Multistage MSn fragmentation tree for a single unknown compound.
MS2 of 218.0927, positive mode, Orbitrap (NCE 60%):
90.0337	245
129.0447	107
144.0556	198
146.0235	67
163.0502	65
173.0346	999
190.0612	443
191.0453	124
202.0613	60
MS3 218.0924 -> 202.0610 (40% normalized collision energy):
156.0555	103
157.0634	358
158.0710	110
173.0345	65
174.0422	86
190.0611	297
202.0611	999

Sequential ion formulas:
C11H12N3O2+ -(CH4)-> C10H8N3O2+
1. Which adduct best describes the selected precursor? [M+H]+
2. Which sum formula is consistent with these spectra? C11H11N3O2
3. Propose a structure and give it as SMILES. CCNc1ncnc2cc(C(=O)O)ccc12
